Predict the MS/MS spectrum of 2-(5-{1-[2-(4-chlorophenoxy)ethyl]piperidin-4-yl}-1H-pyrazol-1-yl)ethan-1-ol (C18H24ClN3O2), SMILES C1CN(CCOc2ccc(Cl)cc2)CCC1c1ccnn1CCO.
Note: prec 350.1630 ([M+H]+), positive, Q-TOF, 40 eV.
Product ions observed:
#Peak m/z	RelativeIntensity	annotation
83.061	6.8	C4H7N2+
84.082	8.0	C5H10N+
95.061	8.5	C5H7N2+
96.081	11.0	C6H10N+
109.077	24.1	C6H9N2+
110.097	7.1	C7H12N+
111.105	11.6	C7H13N+
121.077	27.0
135.092	7.6	C8H11N2+
139.087	100.0	C7H11N2O+
152.119	23.3	C8H14N3+
153.103	6.5	C8H13N2O+
155.027	12.3	C8H8ClO+
165.103	22.2
184.053	8.8	C9H11ClNO+
210.069	9.1	C11H13ClNO+
222.161	49.4	C12H20N3O+
236.085	10.0	C13H15ClNO+
238.100	24.1	C13H17ClNO+
350.164	46.8	C18H25ClN3O2+
Ion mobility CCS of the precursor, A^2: 191.1
